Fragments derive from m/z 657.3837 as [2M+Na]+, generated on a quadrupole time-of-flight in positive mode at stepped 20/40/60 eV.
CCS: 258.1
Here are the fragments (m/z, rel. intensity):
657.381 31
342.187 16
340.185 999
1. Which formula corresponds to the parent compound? C15H23N7O
2. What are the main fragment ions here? 340.185 C15H23N7NaO+
